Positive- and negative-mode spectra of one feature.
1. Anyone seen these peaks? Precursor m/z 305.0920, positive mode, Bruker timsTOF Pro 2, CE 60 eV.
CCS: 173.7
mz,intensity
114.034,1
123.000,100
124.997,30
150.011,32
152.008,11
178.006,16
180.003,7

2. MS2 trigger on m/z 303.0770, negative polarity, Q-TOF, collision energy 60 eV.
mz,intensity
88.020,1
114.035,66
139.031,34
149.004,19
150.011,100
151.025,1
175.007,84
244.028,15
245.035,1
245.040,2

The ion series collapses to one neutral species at 304.0847 from 305.0920 as [M+H]+; 304.0843 from 303.0770 as [M-H]-.
FORMULA: C13H13ClN6O
FRAGMENTS: from the [M-H]- precursor, 175.007 C9H4ClN2-; 150.011 C8H5ClN-; 149.004 C8H4ClN-; 139.031 C9H3N2-; 114.035 C8H4N-
NAME: 5-chloro-N-[1-(1-methyl-1H-1,2,3,4-tetrazol-5-yl)ethyl]-1H-indole-2-carboxamide
SMILES: CC(NC(=O)c1cc2cc(Cl)ccc2[nH]1)c1nnnn1C
